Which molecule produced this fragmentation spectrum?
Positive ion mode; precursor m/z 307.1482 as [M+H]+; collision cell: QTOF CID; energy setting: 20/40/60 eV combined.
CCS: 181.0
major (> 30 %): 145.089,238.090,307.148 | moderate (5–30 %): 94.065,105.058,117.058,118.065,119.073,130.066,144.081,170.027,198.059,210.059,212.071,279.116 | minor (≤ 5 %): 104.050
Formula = C16H22N2O2S
Name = 1-{1-[4-(ethanesulfonyl)phenyl]pyrrolidin-3-yl}-2,5-dihydro-1H-pyrrole
Smiles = CCS(=O)(=O)c1ccc(N2CCC(N3CC=CC3)C2)cc1
